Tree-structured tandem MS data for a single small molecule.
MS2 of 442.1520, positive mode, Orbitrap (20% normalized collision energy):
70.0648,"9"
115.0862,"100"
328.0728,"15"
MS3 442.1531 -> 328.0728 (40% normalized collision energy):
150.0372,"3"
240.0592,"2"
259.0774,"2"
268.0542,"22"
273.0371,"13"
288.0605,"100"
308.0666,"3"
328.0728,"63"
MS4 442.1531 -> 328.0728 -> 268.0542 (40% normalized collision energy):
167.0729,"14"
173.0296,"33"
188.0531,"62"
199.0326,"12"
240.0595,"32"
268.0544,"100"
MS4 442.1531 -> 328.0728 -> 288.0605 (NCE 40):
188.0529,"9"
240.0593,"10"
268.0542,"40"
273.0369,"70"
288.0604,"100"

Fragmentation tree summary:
C19H23F3N5O2S+ -(C5H10N2O)-> C14H13F3N3OS+ -(F3H3)-> C14H10N3OS+
C19H23F3N5O2S+ -(C5H10N2O)-> C14H13F3N3OS+ -(F2H2)-> C14H11FN3OS+
Q: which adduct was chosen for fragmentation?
[M+H]+
Neutral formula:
C19H22F3N5O2S
Exam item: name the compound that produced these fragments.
alpelisib
Structure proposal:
Cc1nc(NC(=O)N2CCCC2C(N)=O)sc1-c1ccnc(C(C)(C)C(F)(F)F)c1
